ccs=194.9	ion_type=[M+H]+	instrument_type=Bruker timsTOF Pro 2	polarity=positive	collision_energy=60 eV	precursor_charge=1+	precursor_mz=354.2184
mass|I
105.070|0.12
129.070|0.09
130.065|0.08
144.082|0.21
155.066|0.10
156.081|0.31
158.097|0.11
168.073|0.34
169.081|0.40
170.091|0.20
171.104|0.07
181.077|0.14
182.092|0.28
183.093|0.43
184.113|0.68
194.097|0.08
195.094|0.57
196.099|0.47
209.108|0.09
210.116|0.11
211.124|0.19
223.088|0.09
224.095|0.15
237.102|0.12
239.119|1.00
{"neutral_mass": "353.2103", "fragments": "239.119 C15H15N2O+, 211.124 C14H15N2+, 196.099 C13H12N2+, 195.094 C13H11N2+, 183.093 C12H11N2+", "formula": "C21H27N3O2", "smiles": "Cc1ccc(-n2nc(C(=O)NC3CCCCC3O)c3c2CCC3)c(C)c1"}
